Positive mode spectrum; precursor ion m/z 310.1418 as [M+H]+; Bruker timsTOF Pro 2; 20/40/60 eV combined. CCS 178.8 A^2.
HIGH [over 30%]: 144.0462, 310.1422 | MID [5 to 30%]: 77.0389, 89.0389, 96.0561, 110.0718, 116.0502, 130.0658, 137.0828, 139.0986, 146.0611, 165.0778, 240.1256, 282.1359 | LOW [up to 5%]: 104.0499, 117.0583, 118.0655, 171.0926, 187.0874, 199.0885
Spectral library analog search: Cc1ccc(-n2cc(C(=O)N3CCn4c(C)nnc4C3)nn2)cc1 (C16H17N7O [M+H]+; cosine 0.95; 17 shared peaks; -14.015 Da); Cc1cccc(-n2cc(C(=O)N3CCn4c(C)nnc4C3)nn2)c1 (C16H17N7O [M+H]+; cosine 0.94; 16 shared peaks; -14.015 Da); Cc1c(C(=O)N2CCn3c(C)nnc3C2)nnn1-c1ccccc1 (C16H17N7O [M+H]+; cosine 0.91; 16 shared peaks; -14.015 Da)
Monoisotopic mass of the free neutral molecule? 309.1338
Provide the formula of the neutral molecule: C15H15N7O
What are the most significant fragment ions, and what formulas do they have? 139.0986 C6H11N4+; 137.0828 C6H9N4+; 110.0718 C5H8N3+; 96.0561 C4H6N3+; 77.0389 C6H5+
Any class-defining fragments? 77.0389 = phenyl
Structure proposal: Cc1nnc2n1CCN(C(=O)c1cn(-c3ccccc3)nn1)C2
